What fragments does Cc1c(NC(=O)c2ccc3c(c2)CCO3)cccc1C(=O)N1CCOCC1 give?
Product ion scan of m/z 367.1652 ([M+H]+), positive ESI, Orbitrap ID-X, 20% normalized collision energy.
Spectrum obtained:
280.097	100
367.165	27
147.044	6
208.121	5
136.076	2
